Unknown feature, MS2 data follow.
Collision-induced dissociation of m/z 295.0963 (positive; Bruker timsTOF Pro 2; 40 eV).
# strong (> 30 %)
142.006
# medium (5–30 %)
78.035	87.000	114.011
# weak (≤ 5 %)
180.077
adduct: [M+H]+
formula: C13H15ClN4O2
smiles: n1oc(C2CCN(C(=O)c3cc(Cl)cn3C)C2)nc1C
name: 5-[1-(4-chloro-1-methyl-1H-pyrrole-2-carbonyl)pyrrolidin-3-yl]-3-methyl-1,2,4-oxadiazole
